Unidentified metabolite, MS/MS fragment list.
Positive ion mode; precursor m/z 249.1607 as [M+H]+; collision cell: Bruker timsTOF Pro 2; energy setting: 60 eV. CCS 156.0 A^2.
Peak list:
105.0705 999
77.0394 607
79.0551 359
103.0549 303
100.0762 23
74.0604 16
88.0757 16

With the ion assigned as [M+H]+, the free molecule has mass 249.1607 - 1.0073 = 248.1534.
A 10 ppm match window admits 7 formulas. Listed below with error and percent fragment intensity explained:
C7H20N8S +1.0 ppm, 18%
C14H20N2O2 +3.8 ppm, 100%
C9H21ClN6 +7.3 ppm, 2%
Unlike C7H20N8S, C14H20N2O2 can explain m/z 105.0705, namely as C8H9+.
The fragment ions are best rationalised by C14H20N2O2 (delta +3.8 ppm, RDBE 6).
The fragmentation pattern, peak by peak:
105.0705 C8H9+, loss of C6H12N2O2
103.0549 C8H7+, loss of C6H14N2O2
79.0551 C6H7+, loss of C8H14N2O2
77.0394 C6H5+, loss of C8H16N2O2; phenyl
Fragment-to-structure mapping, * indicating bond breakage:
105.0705 *Cc1cccc(C)c1
103.0549 *Cc1cccc(C)c1
79.0551 *c1cccc(*)c1
77.0394 *c1cccc(*)c1
We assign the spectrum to 1-[2-(aminomethyl)morpholin-4-yl]-2-(3-methylphenyl)ethan-1-one, formula C14H20N2O2, SMILES Cc1cccc(CC(=O)N2CCOC(CN)C2)c1.
Isomers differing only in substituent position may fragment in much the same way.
